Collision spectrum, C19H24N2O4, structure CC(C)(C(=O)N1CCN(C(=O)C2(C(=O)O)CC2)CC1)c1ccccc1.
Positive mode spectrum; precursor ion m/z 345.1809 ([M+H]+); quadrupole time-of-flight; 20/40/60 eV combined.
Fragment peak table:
79.0542|3
87.0915|6
91.0543|57
95.0122|3
97.0648|10
113.0240|4
119.0859|100
136.0759|4
163.0870|2
181.0980|9
189.0351|47
199.1082|45
206.0612|4
272.1080|4
345.1811|7
Collision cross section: 180.1
